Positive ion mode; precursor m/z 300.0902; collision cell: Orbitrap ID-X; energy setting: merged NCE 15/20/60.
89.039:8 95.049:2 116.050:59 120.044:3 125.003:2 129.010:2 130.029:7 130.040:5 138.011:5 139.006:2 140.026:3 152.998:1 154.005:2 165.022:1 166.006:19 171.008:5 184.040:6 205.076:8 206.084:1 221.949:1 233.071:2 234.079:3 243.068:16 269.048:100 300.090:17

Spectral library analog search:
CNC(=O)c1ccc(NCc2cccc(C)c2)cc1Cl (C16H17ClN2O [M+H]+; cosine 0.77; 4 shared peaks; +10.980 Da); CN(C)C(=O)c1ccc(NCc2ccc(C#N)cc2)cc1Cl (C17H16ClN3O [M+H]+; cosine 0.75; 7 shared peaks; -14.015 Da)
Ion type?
[M+H]+
Computed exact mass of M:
299.0825
Formula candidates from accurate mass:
C16H14ClN3O (+1.3 ppm), C7H15F5N3O2P (+2.4 ppm), C10H18FNO6S (-3.2 ppm); 18 CHNOPSFCl formulas within 5 ppm
Formula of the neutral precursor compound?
C16H14ClN3O
Annotate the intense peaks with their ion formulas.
269.048 C15H10ClN2O+, 243.068 C14H12ClN2+, 166.006 C8H5ClNO+, 116.050 C8H6N+, 89.039 C7H5+
Which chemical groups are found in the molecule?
amide; aniline nitrogen; nitrile; benzene ring; aryl chloride
Translate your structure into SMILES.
CNC(=O)c1cc(Cl)ccc1NCc1ccc(C#N)cc1
